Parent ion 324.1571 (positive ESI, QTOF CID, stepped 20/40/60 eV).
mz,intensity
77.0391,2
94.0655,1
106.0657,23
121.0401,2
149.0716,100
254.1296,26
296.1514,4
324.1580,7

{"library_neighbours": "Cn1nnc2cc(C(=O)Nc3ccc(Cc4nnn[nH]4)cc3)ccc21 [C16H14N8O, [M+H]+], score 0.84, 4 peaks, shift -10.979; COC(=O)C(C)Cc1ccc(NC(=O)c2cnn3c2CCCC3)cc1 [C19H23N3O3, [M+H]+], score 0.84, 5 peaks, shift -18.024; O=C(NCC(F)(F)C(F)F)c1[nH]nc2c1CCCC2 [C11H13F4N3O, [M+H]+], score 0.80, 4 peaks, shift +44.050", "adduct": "[M+H]+", "formula": "C16H17N7O", "fragments": "254.1296 C15H16N3O+, 149.0716 C8H9N2O+, 106.0657 C7H8N+", "smiles": "O=C(Nc1ccc(Cc2nnn[nH]2)cc1)c1[nH]nc2c1CCCC2"}
